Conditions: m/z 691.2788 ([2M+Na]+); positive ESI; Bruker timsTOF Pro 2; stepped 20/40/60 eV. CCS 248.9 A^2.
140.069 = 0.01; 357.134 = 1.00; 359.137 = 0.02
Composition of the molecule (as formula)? C16H19FN4O3
